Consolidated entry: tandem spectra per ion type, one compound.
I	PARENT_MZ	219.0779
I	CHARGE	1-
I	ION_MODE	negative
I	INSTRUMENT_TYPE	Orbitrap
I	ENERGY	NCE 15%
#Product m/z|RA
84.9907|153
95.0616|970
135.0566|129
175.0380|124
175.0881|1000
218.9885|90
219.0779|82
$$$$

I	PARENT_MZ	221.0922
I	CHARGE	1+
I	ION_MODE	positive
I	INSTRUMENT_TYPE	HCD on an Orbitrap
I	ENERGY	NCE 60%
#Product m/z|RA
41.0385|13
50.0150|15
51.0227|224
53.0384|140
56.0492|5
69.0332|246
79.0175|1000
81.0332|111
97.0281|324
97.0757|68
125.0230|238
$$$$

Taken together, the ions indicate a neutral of 220.0852 from 219.0779 as [M-H]-; 220.0849 from 221.0922 as [M+H]+.
FORMULA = C11H12N2O3
FRAGMENTS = from the [M+H]+ precursor, 125.0230 C6H5O3+; 97.0281 C5H5O2+; 79.0175 C5H3O+; 69.0332 C4H5O+; 51.0227 C4H3+
SMILES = Cc1cc(C)n(Cc2ccc(C(=O)O)o2)n1
